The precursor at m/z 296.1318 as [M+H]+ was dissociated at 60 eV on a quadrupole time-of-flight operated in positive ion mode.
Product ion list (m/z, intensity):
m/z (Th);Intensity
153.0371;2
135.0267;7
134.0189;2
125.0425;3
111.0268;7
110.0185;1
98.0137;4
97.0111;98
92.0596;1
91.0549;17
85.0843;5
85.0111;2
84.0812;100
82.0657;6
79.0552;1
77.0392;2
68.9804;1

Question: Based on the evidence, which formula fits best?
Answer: C15H21NO3S
Question: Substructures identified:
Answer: ester, amide, methoxy, pyrrolidine, thiophene
Question: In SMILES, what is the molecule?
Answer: COC(=O)C1(C)CCCN1C(=O)CCCc1cccs1
Question: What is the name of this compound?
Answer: methyl 2-methyl-1-[4-(thiophen-2-yl)butanoyl]pyrrolidine-2-carboxylate
